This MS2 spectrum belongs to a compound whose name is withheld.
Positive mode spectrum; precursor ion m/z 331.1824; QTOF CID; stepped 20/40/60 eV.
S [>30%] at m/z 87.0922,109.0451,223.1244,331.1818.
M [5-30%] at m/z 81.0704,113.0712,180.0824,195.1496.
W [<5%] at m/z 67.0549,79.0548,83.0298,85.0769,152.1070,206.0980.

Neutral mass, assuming [M+H]+: 331.1824 - 1.0073 = 330.1751 Da.
Of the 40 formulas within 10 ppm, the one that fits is C19H23FN2O2 (+2.3 ppm, RDBE 9).
Main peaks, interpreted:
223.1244 C12H16FN2O+, loss of C7H8O
195.1496 C11H19N2O+, loss of C8H5FO
180.0824 C10H11FNO+, loss of C9H13NO
113.0712 C5H9N2O+, loss of C14H15FO
109.0451 C7H6F+, loss of C12H18N2O2; fluorobenzyl
87.0922 C4H11N2+, loss of C15H13FO2
81.0704 C6H9+, loss of C13H15FN2O2
67.0549 C5H7+, loss of C14H17FN2O2
Each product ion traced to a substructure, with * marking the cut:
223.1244 *N1CCN(C(=O)Cc2ccccc2F)CC1
195.1496 *N1CCN(C(=O)CC2C=CCC2)CC1
109.0451 *Cc1ccccc1F
87.0922 *N1CCN(*)CC1
These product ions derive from O=C(Cc1ccccc1F)N1CCN(C(=O)CC2C=CCC2)CC1, molecular formula C19H23FN2O2.
Heads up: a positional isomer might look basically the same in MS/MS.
